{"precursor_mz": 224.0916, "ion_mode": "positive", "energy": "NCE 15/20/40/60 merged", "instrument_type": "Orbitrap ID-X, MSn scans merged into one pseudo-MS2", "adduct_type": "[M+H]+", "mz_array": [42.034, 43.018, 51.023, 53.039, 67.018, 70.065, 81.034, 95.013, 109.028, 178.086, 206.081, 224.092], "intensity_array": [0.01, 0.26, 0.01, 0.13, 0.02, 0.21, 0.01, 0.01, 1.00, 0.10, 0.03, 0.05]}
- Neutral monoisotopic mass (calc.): 223.0845
- Give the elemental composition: C11H13NO4
- Annotate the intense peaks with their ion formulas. 178.086 C10H12NO2+; 109.028 C6H5O2+; 70.065 C4H8N+; 53.039 C4H5+; 43.018 C2H3O+
- Identify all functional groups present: carboxylic acid, amide, furan
- Which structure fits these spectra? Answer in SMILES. Cc1occc1C(=O)NC1(C(=O)O)CCC1
